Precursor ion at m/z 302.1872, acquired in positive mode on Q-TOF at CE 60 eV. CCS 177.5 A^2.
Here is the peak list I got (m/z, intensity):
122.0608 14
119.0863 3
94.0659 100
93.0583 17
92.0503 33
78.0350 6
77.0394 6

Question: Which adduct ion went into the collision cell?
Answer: [M+H]+
Question: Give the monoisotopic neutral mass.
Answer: 301.1790
Question: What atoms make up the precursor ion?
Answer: C17H24N3O2+
Question: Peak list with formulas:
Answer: 122.0608 C7H8NO+, 94.0659 C6H8N+, 93.0583 C6H7N+, 92.0503 C6H6N+, 78.0350 C5H4N+
Question: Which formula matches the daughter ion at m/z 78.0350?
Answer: C5H4N+
Question: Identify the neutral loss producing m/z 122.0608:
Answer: C10H16N2O
Question: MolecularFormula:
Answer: C17H23N3O2
Question: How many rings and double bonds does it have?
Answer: 8
Question: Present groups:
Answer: pyridine
Question: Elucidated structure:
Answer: Cc1ccn(Cc2nc(C3CC(C)CC(C)C3)no2)c(=O)c1
Question: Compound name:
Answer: 1-{[3-(3,5-dimethylcyclohexyl)-1,2,4-oxadiazol-5-yl]methyl}-4-methyl-1,2-dihydropyridin-2-one
